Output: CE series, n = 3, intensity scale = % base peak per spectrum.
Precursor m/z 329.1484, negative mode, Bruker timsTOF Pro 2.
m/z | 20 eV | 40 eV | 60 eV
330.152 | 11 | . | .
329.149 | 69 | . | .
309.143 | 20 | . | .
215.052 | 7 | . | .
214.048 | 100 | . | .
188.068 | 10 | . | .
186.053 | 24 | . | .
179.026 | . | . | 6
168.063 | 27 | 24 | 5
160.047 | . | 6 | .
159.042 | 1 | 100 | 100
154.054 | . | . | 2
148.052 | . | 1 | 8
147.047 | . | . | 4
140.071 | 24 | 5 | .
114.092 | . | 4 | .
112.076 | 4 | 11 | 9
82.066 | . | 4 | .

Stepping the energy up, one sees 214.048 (C10H7F3NO-) lose its lead to 159.042 (C8H6F3-).
Ion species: [M-H]-. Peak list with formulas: 309.143 C16H19F2N2O2-; 214.048 C10H7F3NO-; 188.068 C9H9F3N-; 186.053 C9H7F3N-; 168.063 C9H8F2N-; 159.042 C8H6F3-; 140.071 C7H10NO2-; 112.076 C6H10NO-. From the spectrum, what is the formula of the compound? C16H21F3N2O2. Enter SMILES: Cc1cc(C(F)(F)F)ccc1CNC(=O)NC1CCC(CO)C1.
